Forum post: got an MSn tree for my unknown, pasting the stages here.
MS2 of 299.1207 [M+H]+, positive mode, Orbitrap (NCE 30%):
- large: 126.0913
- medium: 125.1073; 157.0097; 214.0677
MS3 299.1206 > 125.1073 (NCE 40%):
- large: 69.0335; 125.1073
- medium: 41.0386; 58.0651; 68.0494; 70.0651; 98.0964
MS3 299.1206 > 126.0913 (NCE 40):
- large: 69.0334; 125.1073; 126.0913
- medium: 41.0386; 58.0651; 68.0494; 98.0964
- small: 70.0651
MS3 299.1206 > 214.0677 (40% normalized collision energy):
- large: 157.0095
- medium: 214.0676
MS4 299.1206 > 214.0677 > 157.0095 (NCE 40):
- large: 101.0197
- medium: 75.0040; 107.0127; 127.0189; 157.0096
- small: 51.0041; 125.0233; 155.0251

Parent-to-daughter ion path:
C14H17F2N2O3+ -(C7H4F2O3)-> C7H13N2+
C14H17F2N2O3+ -(C7H5F2NO2)-> C7H12NO+
C14H17F2N2O3+ -(C4H7NO)-> C10H10F2NO2+ -(C3H7N)-> C7H3F2O2+
FORMULA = C14H16F2N2O3
SMILES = N(C(=O)c1c(F)ccc(O)c1F)C(C)CN1CCCC1=O
